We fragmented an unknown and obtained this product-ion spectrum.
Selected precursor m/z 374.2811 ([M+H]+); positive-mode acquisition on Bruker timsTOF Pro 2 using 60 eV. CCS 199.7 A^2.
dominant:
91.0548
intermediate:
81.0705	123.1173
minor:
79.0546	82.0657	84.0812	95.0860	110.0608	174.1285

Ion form [M+H]+; neutral M computed as 374.2811 - 1.0073 = 373.2738.
Within 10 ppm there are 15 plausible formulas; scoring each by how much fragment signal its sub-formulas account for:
C19H36FN3O3 -0.7 ppm, 100%
C22H35N3O2 +2.4 ppm, 100%
C15H32FN9O +6.5 ppm, 100%
No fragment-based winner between C22H35N3O2 and C19H36FN3O3; C22H35N3O2 is assigned (+2.4 ppm, RDBE 7).
Assigned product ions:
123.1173 C9H15+, loss of C13H21N3O2
110.0608 C6H8NO+, loss of C16H28N2O
91.0548 C7H7+, loss of C15H29N3O2; benzyl/tropylium
84.0812 C5H10N+, loss of C17H26N2O2; tetrahydropyridinium (piperidine type)
81.0705 C6H9+, loss of C16H27N3O2
Annotated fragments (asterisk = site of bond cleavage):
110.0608 *C(=O)N1CCC(*)CC1
91.0548 *Cc1ccccc1
84.0812 *C1CCN(*)CC1
Confirmed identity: 4-(benzyloxy)-N-(2,2,6,6-tetramethylpiperidin-4-yl)piperidine-1-carboxamide, C22H35N3O2, CC1(C)CC(NC(=O)N2CCC(OCc3ccccc3)CC2)CC(C)(C)N1
Alternative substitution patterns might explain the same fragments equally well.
